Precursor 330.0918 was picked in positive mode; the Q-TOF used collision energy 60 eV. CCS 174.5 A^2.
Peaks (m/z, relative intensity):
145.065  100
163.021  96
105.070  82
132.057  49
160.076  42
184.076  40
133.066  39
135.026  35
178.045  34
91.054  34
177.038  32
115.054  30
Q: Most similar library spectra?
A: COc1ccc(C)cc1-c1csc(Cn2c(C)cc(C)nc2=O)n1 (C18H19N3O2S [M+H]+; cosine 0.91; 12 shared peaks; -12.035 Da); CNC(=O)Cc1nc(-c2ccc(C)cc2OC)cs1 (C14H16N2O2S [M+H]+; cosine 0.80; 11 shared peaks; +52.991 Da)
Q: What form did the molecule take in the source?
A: [M+H]+
Q: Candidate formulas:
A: C16H13ClFN5 (+0.5 ppm), C24H11NO (+1.4 ppm), C16H15N3O3S (+3.4 ppm), C11H13F2N7OS (-7.6 ppm); 71 CHNOPSFCl formulas within 10 ppm
Q: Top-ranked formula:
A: C16H15N3O3S
Q: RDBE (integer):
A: 11
Q: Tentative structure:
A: COc1ccc(C)cc1-c1csc(Cn2ccc(=O)[nH]c2=O)n1
Q: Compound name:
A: 1-{[4-(2-methoxy-5-methylphenyl)-1,3-thiazol-2-yl]methyl}-1,2,3,4-tetrahydropyrimidine-2,4-dione
